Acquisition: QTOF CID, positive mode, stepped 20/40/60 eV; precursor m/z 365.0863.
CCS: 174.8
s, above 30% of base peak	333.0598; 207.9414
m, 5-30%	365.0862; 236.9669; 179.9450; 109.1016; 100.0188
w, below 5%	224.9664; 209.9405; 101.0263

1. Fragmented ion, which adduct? [M+H]+
2. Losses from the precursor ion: CH4O (methanol) to 333.0598
3. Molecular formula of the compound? C17H21BrN2O2
4. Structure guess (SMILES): CCCC1(COC)CCCN1C(=O)c1cccc(C#N)c1Br
